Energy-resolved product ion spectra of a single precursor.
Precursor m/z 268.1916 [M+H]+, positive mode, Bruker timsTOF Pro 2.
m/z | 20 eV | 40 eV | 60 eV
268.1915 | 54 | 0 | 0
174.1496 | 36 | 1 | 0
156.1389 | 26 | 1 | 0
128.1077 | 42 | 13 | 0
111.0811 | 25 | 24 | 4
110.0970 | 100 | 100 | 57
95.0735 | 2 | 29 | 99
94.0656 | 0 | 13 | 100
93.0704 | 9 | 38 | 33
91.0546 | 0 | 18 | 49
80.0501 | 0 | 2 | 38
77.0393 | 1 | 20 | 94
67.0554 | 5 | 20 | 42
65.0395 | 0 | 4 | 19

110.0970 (C7H12N+) is most intense at low collision energy but is overtaken by 94.0656 (C6H8N+) at high collision energy.
Q: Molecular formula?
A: C15H25NO3
Q: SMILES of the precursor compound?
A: CCOC1CC(CO)(NC(=O)C2CC=CC2)C1(C)C
